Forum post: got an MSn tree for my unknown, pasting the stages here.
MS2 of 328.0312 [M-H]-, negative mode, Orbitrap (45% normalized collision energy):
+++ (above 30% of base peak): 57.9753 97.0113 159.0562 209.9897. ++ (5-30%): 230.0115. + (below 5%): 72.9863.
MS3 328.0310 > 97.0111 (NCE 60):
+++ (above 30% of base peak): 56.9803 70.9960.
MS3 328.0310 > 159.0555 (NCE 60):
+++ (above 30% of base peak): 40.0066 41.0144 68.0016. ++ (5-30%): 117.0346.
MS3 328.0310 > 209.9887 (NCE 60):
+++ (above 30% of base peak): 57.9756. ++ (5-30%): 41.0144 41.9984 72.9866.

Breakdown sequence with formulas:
C16H11ClN3OS- -(C8H6O)-> C8H5ClN3S-
Molecular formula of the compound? C16H12ClN3OS
Q: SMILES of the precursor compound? O=C(Cc1ccccc1)Nc1nnc(-c2ccccc2Cl)s1
